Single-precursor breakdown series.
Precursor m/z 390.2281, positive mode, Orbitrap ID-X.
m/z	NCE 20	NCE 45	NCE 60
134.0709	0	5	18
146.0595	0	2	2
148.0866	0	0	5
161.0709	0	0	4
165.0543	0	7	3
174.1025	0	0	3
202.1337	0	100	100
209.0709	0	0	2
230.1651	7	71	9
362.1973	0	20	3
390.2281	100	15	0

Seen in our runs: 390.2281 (C23H28N5O+) tops the low-energy scan, 202.1337 (C12H16N3+) tops the high-energy scan.
Q: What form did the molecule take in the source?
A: [M+H]+
Q: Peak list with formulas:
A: 362.1973 C21H24N5O+, 230.1651 C14H20N3+, 202.1337 C12H16N3+, 134.0709 C7H8N3+
Q: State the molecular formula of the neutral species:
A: C23H27N5O
Q: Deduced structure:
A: Cc1nc2ccccc2c(=O)n1CC1CCN(c2cc(C3CCC3)ncn2)CC1
